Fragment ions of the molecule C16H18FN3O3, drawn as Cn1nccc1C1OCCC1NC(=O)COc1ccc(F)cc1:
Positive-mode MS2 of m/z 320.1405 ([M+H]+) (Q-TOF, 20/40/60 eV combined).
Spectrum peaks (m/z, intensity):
m/z	320.1410	151.0881	238.0886	95.0301	302.1309	125.0409	95.0615	162.1037
I	1.00	0.29	0.28	0.16	0.16	0.13	0.09	0.09
ion	C16H19FN3O3+	-	C12H13FNO3+	C6H4F+	C16H17FN3O2+	C7H6FO+	-	-
